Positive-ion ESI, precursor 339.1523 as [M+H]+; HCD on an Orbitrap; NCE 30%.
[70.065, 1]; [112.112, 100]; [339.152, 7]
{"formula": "C20H22N2OS", "smiles": "CC1CCN(CC(=O)N2c3ccccc3Sc3ccccc32)CC1", "name": "10-[(4-methyl-1-piperidinyl)acetyl]-10H-phenothiazine"}
